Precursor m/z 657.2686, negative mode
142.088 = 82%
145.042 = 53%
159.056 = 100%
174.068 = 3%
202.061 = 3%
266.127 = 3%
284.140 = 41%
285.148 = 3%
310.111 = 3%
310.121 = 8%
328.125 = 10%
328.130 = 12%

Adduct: [2M-H]-
Neutral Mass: 329.1376
Formula: C17H19N3O4
Smiles: O=C(Cn1cnc2ccccc2c1=O)NC1(C(=O)O)CCCCC1
Instrument: Bruker timsTOF Pro 2
Collision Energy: 60 eV
Ccs: 253.1
